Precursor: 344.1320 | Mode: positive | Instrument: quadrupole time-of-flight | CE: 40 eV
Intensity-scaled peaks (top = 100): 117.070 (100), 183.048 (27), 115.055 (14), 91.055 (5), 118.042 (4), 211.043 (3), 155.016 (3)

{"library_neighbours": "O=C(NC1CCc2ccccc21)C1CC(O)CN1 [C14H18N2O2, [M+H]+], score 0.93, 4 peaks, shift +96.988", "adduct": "[M+H]+", "neutral_mass": "343.1242", "formula": "C19H21NO3S", "smiles": "c1(S(=O)(=O)CC)cccc(CC(=O)NC2CCc3ccccc32)c1"}
